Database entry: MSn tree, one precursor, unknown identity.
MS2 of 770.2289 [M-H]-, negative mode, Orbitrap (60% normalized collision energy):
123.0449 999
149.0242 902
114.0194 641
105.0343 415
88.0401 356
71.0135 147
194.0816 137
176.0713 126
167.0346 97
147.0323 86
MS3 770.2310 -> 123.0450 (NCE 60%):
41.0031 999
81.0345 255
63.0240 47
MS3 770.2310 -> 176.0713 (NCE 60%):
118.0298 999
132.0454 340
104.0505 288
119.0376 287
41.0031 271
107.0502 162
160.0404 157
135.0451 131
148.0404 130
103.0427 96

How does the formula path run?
C37H40NO17- -(C30H33NO15)-> C7H7O2-
C37H40NO17- -(C27H30O15)-> C10H10NO2-
Formula: C37H41NO17
Smiles: COc1cc(C)c(C(=O)Oc2cc(C)c(C(=O)Oc3cc(C)c(C(=O)NC(C)C(=O)O)c(O)c3)c(OC3OC(CO)C(O)C(O)C3OC(C)=O)c2)c(OC)c1
Name: Amidepsine H
